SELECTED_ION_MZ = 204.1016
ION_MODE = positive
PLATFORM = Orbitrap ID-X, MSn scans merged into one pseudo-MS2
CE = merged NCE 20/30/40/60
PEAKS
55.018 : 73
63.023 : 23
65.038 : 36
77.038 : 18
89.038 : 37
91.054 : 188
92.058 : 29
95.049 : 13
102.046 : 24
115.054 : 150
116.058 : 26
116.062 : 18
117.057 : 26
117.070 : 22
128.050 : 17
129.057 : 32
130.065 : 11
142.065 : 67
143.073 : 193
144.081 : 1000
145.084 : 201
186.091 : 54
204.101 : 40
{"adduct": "[M+H]+", "candidate_formulas": "C12H13NO2 (-1.5 ppm), C7H14ClN5 (+2.7 ppm), C5H13N7S (-4.9 ppm), C7H13F4NO (+4.9 ppm)", "formula": "C12H13NO2", "fragments": "144.081 C10H10N+; 143.073 C10H9N+; 142.065 C10H8N+; 115.054 C9H7+; 55.018 C3H3O+", "smiles": "Cc1ccc2c(CCC(=O)O)c[nH]c2c1"}
